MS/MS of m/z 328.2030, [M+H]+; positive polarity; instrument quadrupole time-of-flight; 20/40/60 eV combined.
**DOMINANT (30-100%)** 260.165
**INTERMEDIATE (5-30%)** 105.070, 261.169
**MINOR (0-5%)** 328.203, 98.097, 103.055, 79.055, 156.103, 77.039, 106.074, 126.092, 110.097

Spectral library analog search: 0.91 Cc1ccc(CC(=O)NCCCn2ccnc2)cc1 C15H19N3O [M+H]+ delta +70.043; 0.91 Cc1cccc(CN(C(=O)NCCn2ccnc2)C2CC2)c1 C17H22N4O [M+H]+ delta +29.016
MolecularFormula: C19H25N3O2
Fragment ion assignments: 260.165 C16H22NO2+; 105.070 C8H9+; 103.055 C8H7+; 98.097 C6H12N+; 79.055 C6H7+
Compound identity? 2-(2-phenylethoxy)-1-{2-[(1H-pyrazol-1-yl)methyl]piperidin-1-yl}ethan-1-one
Assigned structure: c1ccnn1CC1CCCCN1C(=O)COCCc1ccccc1
